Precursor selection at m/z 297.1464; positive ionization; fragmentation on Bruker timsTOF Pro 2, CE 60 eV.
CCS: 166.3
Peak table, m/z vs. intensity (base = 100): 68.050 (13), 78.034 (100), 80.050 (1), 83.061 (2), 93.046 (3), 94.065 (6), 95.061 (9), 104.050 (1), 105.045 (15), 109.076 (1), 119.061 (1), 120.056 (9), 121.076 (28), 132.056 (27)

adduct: [M+H]+
formula: C15H16N6O
smiles: Cc1cnn(C2CN(Cc3nc(-c4cccnc4)no3)C2)c1
name: 3-(5-{[3-(4-methyl-1H-pyrazol-1-yl)azetidin-1-yl]methyl}-1,2,4-oxadiazol-3-yl)pyridine
